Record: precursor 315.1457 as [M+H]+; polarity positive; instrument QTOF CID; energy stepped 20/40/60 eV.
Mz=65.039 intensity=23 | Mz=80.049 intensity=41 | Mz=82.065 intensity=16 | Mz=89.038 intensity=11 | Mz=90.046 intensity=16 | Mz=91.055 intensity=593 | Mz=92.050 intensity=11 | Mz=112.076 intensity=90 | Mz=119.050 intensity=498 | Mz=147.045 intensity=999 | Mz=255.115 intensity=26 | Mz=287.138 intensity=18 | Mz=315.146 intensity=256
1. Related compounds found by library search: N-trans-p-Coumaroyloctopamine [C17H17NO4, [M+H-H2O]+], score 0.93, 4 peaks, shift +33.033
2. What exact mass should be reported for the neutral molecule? 314.1379
3. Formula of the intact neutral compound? C16H18N4O3
4. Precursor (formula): C16H19N4O3+
5. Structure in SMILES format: COC1CN(C(=O)c2ccc3c(c2)COC3)CC1c1c[nH]nn1
